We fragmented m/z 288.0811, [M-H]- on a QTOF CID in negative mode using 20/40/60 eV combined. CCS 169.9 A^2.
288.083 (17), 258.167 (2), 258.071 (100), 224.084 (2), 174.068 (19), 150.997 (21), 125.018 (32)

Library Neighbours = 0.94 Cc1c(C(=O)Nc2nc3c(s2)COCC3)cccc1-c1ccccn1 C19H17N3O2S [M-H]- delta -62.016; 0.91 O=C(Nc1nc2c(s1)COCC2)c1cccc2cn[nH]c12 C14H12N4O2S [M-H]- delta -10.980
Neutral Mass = 289.0885
Candidate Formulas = C14H15N3O2S (-0.4 ppm), C13H17ClFNO3 (+1.0 ppm), C7H20N3O5PS (+7.8 ppm), C8H17F2N3O4S (-8.3 ppm), C10H11N9S (+8.9 ppm); 39 CHNOPSFCl formulas within 10 ppm
Formula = C14H15N3O2S
Groups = amide, pyridine, thiazole
Smiles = c1cncc(CC)c1C(=O)Nc1nc2c(s1)COCC2
